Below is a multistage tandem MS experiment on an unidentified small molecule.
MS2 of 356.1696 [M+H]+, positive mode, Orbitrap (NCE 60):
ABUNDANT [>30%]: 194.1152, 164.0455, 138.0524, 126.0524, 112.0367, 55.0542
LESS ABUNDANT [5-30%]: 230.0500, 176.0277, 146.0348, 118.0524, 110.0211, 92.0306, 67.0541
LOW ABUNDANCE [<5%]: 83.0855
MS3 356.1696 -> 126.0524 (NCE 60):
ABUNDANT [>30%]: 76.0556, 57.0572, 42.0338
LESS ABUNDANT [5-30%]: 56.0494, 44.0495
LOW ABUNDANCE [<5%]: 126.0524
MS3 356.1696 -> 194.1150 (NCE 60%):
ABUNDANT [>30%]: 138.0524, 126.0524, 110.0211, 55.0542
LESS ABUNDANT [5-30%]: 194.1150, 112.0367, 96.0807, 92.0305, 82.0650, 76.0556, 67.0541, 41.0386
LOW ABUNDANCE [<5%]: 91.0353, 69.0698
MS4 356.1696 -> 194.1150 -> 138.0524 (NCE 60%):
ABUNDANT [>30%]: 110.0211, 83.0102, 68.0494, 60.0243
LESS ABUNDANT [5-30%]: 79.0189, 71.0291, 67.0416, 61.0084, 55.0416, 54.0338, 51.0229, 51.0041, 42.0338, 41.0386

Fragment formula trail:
C16H21F3N5O+ -(C12H14N4O)-> C4H7F3N+
C16H21F3N5O+ -(C7H6N4O)-> C9H15F3N+ -(C4H8)-> C5H7F3N+
- What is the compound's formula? C16H20F3N5O
- SMILES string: CC(NC(=O)c1cc2ncccn2n1)C1CCN(CC(F)(F)F)CC1
